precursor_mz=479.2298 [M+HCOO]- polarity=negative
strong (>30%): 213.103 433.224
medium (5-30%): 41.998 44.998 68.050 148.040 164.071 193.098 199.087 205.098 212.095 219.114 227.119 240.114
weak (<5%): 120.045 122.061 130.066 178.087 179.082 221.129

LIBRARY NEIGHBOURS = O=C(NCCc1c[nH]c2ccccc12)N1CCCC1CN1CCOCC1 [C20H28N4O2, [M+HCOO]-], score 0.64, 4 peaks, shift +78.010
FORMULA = C25H30N4O3
DIAGNOSTIC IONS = 41.998 = cyanate
CLASS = Organic acids and derivatives > Carboxylic acids and derivatives
SMILES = COc1cccc(CNC(=O)CN2CCC3(CC2)N=C(c2ccc(C)c(C)c2)C(=O)N3)c1
INSTRUMENT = Orbitrap ID-X, MSn scans merged into one pseudo-MS2
COLLISION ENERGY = stepped or merged NCE 15/20/40/60
